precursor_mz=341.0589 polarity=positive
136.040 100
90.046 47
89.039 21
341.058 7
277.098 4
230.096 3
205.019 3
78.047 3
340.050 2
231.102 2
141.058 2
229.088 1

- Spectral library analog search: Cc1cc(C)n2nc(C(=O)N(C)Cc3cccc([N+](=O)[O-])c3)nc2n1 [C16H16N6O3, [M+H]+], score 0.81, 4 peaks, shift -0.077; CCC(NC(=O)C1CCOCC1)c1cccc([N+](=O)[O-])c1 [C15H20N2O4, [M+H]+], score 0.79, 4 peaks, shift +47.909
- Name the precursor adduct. [M+H]+
- Neutral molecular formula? C17H12N2O4S
- Note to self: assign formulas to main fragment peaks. 136.040 C7H6NO2+; 90.046 C7H6+; 89.039 C7H5+
- Canonical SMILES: O=[N+]([O-])c1cccc(CN2c3cccc4cccc(c34)S2(=O)=O)c1
- What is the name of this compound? 3-[(3-nitrophenyl)methyl]-2lambda6-thia-3-azatricyclo[6.3.1.0,4,12]dodeca-1(12),4,6,8,10-pentaene-2,2-dione
- MS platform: Bruker timsTOF Pro 2
- Which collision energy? 20/40/60 eV combined
- CCS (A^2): 172.5
